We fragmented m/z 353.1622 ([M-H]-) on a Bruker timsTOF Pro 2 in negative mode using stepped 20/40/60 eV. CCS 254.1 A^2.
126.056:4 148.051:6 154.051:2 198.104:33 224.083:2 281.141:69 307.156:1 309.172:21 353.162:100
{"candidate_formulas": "C10H24FN8O3P (+0.5 ppm), C19H22N4O3 (+0.8 ppm), C12H19FN10O2 (+5.2 ppm), C19H25ClF2N2 (+5.8 ppm); 53 CHNOPSFCl formulas within 10 ppm", "formula": "C19H22N4O3", "fragments": "309.172 C18H21N4O-; 281.141 C16H17N4O-; 198.104 C12H12N3-", "neutral_losses": "CO2 (carbon dioxide) to 309.172", "groups": "carboxylic acid, amide, tertiary amine, benzene ring, pyrrolidine, pyrazole", "smiles": "c1cccc(-n2nc(C3CC3)cc2NC(=O)CN2CCCC2C(=O)O)c1"}
